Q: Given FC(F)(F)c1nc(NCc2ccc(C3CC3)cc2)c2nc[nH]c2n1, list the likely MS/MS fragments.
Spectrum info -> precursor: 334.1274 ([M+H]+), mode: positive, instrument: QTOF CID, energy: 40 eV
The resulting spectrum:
M/Z,height,Annotation
131.0858,100,C10H11+
129.0703,8,C10H9+
116.0623,17,
115.0548,6,C9H7+
103.0540,2,C8H7+
91.0544,28,C7H7+
